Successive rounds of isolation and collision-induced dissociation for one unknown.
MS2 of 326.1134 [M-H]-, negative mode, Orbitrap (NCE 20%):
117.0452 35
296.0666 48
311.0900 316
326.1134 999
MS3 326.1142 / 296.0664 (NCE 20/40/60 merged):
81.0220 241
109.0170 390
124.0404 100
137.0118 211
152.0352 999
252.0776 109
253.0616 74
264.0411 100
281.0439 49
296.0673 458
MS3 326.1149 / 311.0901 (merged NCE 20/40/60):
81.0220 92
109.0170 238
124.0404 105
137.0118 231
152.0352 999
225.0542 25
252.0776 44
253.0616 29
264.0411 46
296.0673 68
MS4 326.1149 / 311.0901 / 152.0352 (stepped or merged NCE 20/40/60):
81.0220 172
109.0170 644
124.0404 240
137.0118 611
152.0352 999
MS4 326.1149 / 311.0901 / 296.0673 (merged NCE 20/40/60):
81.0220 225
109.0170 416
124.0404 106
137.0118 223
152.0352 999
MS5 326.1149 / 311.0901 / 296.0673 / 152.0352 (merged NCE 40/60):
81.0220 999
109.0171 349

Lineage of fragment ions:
C17H16N3O4-, minus C2H6 gives C15H10N3O4-
C17H16N3O4-, minus CH3 gives C16H13N3O4-, minus CH3 gives C15H10N3O4-
1. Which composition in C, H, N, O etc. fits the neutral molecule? C17H17N3O4
2. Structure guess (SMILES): c1ccc2c(C(=O)Nc3cc(OC)c(OC)c(OC)c3)n[nH]c2c1
